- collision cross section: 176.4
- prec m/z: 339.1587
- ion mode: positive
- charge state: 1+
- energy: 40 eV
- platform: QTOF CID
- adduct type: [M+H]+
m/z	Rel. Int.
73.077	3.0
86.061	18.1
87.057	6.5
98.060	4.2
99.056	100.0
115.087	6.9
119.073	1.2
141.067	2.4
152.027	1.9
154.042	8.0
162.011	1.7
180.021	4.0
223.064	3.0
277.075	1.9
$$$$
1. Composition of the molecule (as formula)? C16H23ClN4O2
2. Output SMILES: CN(C)C(CNC(=O)N1CCNC(=O)CC1)c1ccc(Cl)cc1
3. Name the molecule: N-[2-(4-chlorophenyl)-2-(dimethylamino)ethyl]-5-oxo-1,4-diazepane-1-carboxamide
